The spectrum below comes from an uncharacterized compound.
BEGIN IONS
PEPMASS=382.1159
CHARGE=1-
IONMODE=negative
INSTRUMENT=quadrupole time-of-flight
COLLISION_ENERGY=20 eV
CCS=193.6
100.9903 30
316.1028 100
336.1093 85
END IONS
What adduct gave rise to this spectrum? [M+HCOO]-
Give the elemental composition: C14H19ClF3N3O
Detected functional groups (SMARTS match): amide, pyrazole, trifluoromethyl, aryl chloride
Putative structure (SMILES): O=C(CCn1cc(Cl)cn1)NC1CCCCC1CC(F)(F)F
